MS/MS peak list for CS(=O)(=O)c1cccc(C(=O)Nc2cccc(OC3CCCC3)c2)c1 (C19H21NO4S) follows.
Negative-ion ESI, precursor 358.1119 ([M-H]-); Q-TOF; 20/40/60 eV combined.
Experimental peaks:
M/Z	abundance	ion
63.963	3	O2S-
78.987	22	CH3O2S-
92.027	4	C6H4O-
134.025	38	C7H4NO2-
155.018	14	C7H7O2S-
182.074	3
209.047	3	C13H7NO2-
288.034	13	C14H10NO4S-
290.049	4	C14H12NO4S-
358.112	100	C19H20NO4S-
Ion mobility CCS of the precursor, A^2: 196.5
